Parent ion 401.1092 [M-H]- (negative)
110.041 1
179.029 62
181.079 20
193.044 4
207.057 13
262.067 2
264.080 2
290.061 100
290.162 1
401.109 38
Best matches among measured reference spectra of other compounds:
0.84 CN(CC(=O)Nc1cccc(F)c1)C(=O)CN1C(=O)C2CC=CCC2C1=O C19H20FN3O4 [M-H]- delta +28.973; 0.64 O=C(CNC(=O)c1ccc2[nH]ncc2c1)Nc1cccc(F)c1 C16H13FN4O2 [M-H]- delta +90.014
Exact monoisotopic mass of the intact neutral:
402.1162
Formula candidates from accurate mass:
C19H19FN4O3S (+0.7 ppm), C27H15FN2O (-0.9 ppm), C16H23FN4O3S2 (-7.7 ppm); 181 CHNOPSFCl formulas within 10 ppm
Empirical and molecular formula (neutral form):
C19H19FN4O3S
For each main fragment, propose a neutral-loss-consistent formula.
290.061 C13H12N3O3S-, 207.057 C10H8FN2O2-, 193.044 C9H9N2OS-, 181.079 C9H10FN2O-, 179.029 C8H7N2OS-
Assigned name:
2-(2-{5,6-dimethyl-4-oxo-3H,4H-thieno[2,3-d]pyrimidin-3-yl}-N-methylacetamido)-N-(4-fluorophenyl)acetamide
Structure, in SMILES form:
Cc1sc2ncn(CC(=O)N(C)CC(=O)Nc3ccc(F)cc3)c(=O)c2c1C
MS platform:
Bruker timsTOF Pro 2
Energy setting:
20 eV
CCS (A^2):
200.9
